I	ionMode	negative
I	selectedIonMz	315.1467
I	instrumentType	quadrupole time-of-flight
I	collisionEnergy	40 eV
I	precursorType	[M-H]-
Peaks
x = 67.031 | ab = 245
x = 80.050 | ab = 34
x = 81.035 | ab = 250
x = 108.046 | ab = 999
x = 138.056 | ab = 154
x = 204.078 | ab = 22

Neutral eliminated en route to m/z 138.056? C9H11N3O. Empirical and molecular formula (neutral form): C16H20N4O3. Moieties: amide; alcohol; pyrazole. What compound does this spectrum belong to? rac-4-cyclopropyl-N-[(1R,2R)-2-hydroxy-4-[(1H-pyrazol-1-yl)methyl]cyclopentyl]-1,3-oxazole-5-carboxamide. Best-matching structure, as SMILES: O=C(NC1CC(Cn2cccn2)CC1O)c1ocnc1C1CC1.
